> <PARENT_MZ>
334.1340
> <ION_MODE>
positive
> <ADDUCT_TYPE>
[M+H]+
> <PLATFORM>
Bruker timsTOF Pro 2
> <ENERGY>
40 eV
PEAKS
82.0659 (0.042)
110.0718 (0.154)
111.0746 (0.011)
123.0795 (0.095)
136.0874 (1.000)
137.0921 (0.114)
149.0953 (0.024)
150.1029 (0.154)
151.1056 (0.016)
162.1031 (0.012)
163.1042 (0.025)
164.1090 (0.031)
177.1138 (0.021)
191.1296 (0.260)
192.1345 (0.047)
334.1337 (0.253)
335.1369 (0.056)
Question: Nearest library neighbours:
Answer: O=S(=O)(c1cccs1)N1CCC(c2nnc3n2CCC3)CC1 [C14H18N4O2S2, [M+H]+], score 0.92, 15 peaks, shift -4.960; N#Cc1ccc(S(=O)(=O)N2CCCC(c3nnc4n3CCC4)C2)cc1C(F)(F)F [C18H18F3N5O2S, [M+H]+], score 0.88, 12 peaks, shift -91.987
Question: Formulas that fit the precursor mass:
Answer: C16H25Cl2NO2 (+1.5 ppm), C15H19N5O2S (+2.3 ppm), C12H18ClF2N7 (-3.9 ppm); 58 CHNOPSFCl formulas within 10 ppm
Question: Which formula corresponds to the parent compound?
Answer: C15H19N5O2S
Question: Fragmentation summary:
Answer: 191.1296 C10H15N4+; 136.0874 C7H10N3+; 110.0718 C5H8N3+
Question: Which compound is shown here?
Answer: 3-[(4-{5H,6H,7H-pyrrolo[2,1-c][1,2,4]triazol-3-yl}piperidin-1-yl)sulfonyl]pyridine
Question: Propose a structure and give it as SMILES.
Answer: C1CC(c2nnc3n2CCC3)CCN1S(=O)(=O)c1cccnc1
